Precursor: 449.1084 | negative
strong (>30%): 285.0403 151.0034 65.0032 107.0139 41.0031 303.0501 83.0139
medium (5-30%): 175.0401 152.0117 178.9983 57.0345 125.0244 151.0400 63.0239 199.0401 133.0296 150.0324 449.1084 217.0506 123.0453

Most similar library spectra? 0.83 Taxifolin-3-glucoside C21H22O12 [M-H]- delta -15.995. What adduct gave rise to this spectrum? [M-H]-. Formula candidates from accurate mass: C12H25Cl2F5N6S (-0.4 ppm), C21H22O11 (-1.2 ppm), C18H22N6O4S2 (+2.8 ppm), C28H19ClN2O2 (+4.8 ppm), C15H32ClN2O5PS2 (-4.9 ppm); 166 CHNOPSFCl formulas within 5 ppm. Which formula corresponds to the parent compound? C21H22O11. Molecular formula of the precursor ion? C21H21O11-. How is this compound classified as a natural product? Shikimates and Phenylpropanoids > Flavonoids. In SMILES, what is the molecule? CC1OC(OC2C(=O)c3c(O)cc(O)cc3OC2c2ccc(O)c(O)c2)C(O)C(O)C1O. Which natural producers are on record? Smilax glabra, Vitis vinifera, among others. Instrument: Orbitrap ID-X, MSn scans merged into one pseudo-MS2. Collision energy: NCE 20/30/40/60 merged.
